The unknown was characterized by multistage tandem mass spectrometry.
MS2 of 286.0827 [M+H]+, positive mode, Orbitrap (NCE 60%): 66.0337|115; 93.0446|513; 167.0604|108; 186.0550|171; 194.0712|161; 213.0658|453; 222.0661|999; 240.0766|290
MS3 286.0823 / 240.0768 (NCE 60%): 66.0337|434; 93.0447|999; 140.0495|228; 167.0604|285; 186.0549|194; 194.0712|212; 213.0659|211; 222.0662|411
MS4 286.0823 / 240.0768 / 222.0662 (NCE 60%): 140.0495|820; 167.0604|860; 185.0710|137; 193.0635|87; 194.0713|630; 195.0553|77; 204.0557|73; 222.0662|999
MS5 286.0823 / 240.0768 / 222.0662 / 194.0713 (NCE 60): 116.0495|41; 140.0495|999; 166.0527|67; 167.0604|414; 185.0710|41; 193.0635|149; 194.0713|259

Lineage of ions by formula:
C14H12N3O4+, minus CH2O2 gives C13H10N3O2+, minus H2O gives C13H8N3O+, minus CO gives C12H8N3+
{"formula": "C14H11N3O4", "class": "Amino acids, peptides, and analogues", "smiles": "O=C(O)C(Cc1cnc[nH]1)N1C(=O)c2ccccc2C1=O", "name": "phathalic-anhydride L-histidine"}
